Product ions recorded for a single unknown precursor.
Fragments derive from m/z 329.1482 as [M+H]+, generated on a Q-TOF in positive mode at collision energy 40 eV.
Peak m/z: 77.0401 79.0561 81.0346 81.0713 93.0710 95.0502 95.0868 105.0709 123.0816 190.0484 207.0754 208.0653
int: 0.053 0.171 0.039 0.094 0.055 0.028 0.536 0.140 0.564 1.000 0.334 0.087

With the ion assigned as [M+H]+, the free molecule has mass 329.1482 - 1.0073 = 328.1409.
49 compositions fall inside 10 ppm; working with C16H19F3N2O2 (+3.2 ppm; RDBE 7).
Subformula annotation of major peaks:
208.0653 C10H9FN2O2+, loss of C6H11F2
207.0754 C8H10F3N2O+, loss of C8H10O
190.0484 C8H7F3NO+, loss of C8H13NO
95.0868 C7H11+, loss of C9H9F3N2O2
81.0713 C6H9+, loss of C10H11F3N2O2
Rough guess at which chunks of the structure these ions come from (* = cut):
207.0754 *NCc1cccc(OCC(F)(F)F)n1
190.0484 *Cc1cccc(OCC(F)(F)F)n1
95.0868 *C1CC12CCCC2
81.0713 *CC1(*)CCCC1
Best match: N-{[6-(2,2,2-trifluoroethoxy)pyridin-2-yl]methyl}spiro[2.4]heptane-1-carboxamide (C16H19F3N2O2), SMILES O=C(NCc1cccc(OCC(F)(F)F)n1)C1CC12CCCC2
